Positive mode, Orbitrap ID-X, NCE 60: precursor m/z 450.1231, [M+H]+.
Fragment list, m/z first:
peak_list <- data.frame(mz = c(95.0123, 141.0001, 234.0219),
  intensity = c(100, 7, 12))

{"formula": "C22H19N5O4S", "fragments": "234.0219 C11H8NO3S+; 95.0123 C5H3O2+", "smiles": "Cc1cc(NC(=O)c2ccco2)sc1C(=O)NC(C(=O)Nc1cn[nH]c1)c1ccccc1"}
